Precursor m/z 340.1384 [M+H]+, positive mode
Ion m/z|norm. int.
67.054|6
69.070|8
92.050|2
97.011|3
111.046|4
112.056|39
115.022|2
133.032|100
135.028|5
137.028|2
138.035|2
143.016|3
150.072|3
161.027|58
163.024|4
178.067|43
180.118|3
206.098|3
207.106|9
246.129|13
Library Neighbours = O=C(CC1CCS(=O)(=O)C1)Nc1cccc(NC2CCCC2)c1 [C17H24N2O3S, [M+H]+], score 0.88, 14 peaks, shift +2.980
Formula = C17H22FNO3S
Fragments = 178.067 C10H9FNO+; 161.027 C6H9O3S+; 133.032 C5H9O2S+
Smiles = O=C(CC1CCS(=O)(=O)C1)N(c1ccccc1F)C1CCCC1
Instrument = Bruker timsTOF Pro 2
Collision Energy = 40 eV
Ccs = 174.8
